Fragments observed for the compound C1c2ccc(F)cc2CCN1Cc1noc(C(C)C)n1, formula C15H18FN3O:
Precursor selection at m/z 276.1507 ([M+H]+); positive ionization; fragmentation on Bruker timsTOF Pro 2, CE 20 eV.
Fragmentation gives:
164.088 100, 189.083 8,
276.151 6
Ion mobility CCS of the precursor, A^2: 166.3
